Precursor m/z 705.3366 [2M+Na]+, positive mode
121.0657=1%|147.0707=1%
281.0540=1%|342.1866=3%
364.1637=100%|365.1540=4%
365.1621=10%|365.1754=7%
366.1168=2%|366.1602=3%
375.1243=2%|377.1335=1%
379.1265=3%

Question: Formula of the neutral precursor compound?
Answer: C19H23N3O3
Question: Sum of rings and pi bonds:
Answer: 10
Question: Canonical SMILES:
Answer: COc1cccc(CNC(=O)NCC(=O)Nc2c(C)cccc2C)c1
Question: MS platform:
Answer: Bruker timsTOF Pro 2
Question: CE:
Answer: 20/40/60 eV combined
Question: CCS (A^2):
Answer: 251.7
